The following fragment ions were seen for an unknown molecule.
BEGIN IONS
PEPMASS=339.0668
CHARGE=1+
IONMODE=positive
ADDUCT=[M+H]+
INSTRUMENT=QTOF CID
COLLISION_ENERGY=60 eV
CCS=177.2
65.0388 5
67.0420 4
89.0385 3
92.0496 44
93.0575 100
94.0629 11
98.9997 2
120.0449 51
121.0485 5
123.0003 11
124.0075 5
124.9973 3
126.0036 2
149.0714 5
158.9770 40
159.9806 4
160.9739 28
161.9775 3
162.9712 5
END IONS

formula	C16H16Cl2N2O2
smiles	O=C(Cc1cccnc1)N(CCO)Cc1ccc(Cl)c(Cl)c1
